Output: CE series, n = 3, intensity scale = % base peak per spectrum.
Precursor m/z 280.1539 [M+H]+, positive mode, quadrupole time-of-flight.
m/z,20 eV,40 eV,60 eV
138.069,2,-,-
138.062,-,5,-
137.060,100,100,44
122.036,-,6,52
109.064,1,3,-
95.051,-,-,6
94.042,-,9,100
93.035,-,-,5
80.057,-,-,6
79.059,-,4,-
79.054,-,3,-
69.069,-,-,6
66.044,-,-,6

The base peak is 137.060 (C8H9O2+) when the collision energy is low and 94.042 (C6H6O+) when it is high.
FRAGMENTS: 137.060 C8H9O2+, 122.036 C7H6O2+, 94.042 C6H6O+
FORMULA: C15H21NO4
SMILES: COc1cc(CNC(=O)COC2CCCC2)ccc1O
NAME: 2-(cyclopentyloxy)-N-[(4-hydroxy-3-methoxyphenyl)methyl]acetamide
